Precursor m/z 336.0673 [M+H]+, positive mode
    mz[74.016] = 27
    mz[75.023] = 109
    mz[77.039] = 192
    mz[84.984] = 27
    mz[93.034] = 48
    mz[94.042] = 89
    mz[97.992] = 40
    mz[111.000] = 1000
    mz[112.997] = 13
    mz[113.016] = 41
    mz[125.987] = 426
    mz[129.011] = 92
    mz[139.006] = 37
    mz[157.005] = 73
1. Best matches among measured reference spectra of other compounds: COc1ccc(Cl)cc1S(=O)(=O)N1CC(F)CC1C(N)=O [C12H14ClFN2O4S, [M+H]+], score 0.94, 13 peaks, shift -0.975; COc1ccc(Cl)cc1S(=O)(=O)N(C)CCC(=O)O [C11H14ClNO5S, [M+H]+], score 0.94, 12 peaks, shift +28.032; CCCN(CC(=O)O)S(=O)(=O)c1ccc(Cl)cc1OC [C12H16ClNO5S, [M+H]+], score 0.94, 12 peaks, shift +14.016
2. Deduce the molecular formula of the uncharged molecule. C13H18ClNO5S
3. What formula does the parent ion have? C13H19ClNO5S+
4. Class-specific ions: 77.039 = phenyl
5. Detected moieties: carboxylic acid; methoxy; sulfonamide; benzene ring; aryl chloride
6. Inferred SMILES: CCN(CC(C)C(=O)O)S(=O)(=O)c1ccc(Cl)cc1OC
7. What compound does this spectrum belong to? 3-(N-ethyl-4-chloro-2-methoxybenzenesulfonamido)-2-methylpropanoic acid
8. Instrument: Bruker timsTOF Pro 2
9. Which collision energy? 60 eV
10. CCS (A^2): 166.8
